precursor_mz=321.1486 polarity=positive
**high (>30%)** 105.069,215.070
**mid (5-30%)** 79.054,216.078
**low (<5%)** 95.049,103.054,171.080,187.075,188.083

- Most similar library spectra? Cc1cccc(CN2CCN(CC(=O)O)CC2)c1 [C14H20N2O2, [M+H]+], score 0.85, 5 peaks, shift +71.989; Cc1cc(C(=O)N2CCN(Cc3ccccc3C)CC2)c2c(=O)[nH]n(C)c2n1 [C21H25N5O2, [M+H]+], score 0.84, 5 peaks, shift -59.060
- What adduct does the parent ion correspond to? [M+H]+
- Anyone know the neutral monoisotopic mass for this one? 320.1412
- What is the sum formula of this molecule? C21H20O3
- Functional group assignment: benzene ring
- Report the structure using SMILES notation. Cc1cccc(COc2cc(C)cc3oc(=O)c4c(c23)CCC4)c1
- What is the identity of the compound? 7-methyl-9-[(3-methylbenzyl)oxy]-2,3-dihydrocyclopenta[c]chromen-4(1H)-one
- Instrument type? Orbitrap ID-X
- CE: NCE 60%
